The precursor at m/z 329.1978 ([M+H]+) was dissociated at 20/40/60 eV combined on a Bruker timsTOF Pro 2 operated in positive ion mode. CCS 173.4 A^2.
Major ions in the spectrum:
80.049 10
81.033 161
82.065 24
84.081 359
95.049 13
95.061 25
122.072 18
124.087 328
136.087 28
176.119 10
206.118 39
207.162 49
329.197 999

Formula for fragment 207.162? C11H19N4+
Substructure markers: 84.081 = tetrahydropyridinium (piperidine type)
Identify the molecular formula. C18H24N4O2
Unsaturation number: 9
Give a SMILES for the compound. Cc1ccc(N(C)C2CCN(C(=O)CCc3ccco3)CC2)nn1
